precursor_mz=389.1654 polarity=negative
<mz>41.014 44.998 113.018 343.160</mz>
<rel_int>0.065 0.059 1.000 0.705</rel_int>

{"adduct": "[M+HCOO]-", "neutral_mass": "344.1671", "formula": "C18H24N4OS", "fragments": "343.160 C18H23N4OS-; 113.018 C4H5N2S-; 41.014 CHN2-", "neutral_losses": "CH2O2 (formic acid from the adduct) to 343.160", "rdbe": "9", "smiles": "Cc1cnc(NC(=O)NC2CCN(CCc3ccccc3)CC2)s1", "instrument": "Orbitrap ID-X, MSn scans merged into one pseudo-MS2", "collision_energy": "merged NCE 15/20/40/60"}
